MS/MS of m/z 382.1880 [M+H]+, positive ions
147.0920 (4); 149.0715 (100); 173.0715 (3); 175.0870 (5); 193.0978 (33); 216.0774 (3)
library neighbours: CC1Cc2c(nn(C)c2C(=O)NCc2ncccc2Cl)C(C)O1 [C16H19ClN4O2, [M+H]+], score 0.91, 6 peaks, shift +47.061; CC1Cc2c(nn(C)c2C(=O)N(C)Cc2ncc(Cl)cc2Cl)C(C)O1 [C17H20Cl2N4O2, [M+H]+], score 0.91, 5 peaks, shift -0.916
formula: C20H23N5O3
fragments: 193.0978 C10H13N2O2+; 175.0870 C10H11N2O+; 173.0715 C10H9N2O+; 149.0715 C8H9N2O+; 147.0920 C9H11N2+
smiles: CC1Cc2c(nn(C)c2C(=O)NCc2nc3ccccc3c(=O)n2C)C(C)O1
instrument: Bruker timsTOF Pro 2
collision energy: 40 eV
ccs: 197.8
